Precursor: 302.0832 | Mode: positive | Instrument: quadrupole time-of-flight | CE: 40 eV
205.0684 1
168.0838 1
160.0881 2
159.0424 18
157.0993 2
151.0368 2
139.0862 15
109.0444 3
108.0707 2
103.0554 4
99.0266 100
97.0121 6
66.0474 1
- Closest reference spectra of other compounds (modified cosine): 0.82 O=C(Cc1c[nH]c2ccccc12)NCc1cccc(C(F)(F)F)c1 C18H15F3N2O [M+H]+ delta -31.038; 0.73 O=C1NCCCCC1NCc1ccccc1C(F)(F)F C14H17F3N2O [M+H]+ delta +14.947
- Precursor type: [M+H-H2O]+
- Neutral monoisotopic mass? 319.0854
- Give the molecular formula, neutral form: C14H16F3NO2S
- Assign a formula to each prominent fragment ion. 159.0424 C8H6F3+, 99.0266 C5H7S+
- Connectivity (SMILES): O=C(Cc1ccc(C(F)(F)F)cc1)NCC1(O)CCSC1
